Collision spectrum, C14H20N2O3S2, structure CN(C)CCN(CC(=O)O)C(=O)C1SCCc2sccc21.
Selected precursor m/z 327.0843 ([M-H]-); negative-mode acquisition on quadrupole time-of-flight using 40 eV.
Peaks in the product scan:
strong (> 30 %):
152.9836 [C7H5S2-] / 145.0982 [C6H13N2O2-]
medium (5–30 %):
249.1061 [C13H17N2OS-] / 180.9787 [C8H5OS2-] / 149.0063 [C8H5OS-] / 121.0108 [C7H5S-]
weak (≤ 5 %):
179.9701 [C8H4OS2-] / 120.0037 [C7H4S-]
